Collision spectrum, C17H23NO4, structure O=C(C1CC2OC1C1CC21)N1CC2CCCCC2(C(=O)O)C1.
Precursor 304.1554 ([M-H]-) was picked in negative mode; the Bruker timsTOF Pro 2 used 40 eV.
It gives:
+++ [above 30% of base peak]: 260.165 [C16H22NO2-]; 152.071 [C8H10NO2-]
++ [5-30%]: 304.155 [C17H22NO4-]; 168.103 [C9H14NO2-]; 109.065 [C7H9O-]
+ [below 5%]: 107.051 [C7H7O-]
